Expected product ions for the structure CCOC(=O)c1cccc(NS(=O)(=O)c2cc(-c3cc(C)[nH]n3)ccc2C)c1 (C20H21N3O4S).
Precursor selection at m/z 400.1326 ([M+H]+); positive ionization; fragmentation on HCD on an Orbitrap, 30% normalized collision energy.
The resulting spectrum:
	<peak mz="120.0444" i="4"/> C7H6NO+
	<peak mz="165.0787" i="3"/> C9H11NO2+
	<peak mz="171.0919" i="17"/> C11H11N2+
	<peak mz="172.0996" i="3"/> C11H12N2+
	<peak mz="200.1310" i="3"/>
	<peak mz="247.1107" i="3"/>
	<peak mz="262.1339" i="10"/>
	<peak mz="354.0908" i="100"/> C18H16N3O3S+
	<peak mz="400.1332" i="4"/> C20H22N3O4S+
